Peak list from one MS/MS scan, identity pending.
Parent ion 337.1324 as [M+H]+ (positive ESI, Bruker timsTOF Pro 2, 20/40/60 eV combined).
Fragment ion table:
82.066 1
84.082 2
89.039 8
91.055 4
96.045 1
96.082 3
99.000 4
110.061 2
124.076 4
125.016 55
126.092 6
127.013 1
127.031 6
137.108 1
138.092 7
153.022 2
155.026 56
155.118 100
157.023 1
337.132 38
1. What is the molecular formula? C17H21ClN2O3
2. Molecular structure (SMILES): COc1ccc(Cl)cc1CC(=O)N1CCCC2C(=O)N(C)CC21
